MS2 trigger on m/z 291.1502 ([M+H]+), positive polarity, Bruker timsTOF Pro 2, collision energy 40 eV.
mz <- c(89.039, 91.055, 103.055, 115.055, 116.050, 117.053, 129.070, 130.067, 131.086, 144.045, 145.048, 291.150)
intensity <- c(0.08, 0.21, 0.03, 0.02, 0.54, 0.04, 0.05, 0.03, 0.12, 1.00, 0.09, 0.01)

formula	C19H18N2O
diagnostic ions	91.055 = benzyl/tropylium
name	2-methyl-3-(3-phenylpyrrolidine-1-carbonyl)benzonitrile
smiles	Cc1c(C#N)cccc1C(=O)N1CCC(c2ccccc2)C1
